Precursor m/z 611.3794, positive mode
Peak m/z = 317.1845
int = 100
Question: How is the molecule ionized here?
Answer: [2M+Na]+
Question: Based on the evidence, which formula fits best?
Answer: C16H26N2O3
Question: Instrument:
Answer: Bruker timsTOF Pro 2
Question: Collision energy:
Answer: stepped 20/40/60 eV
Question: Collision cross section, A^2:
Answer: 241.4
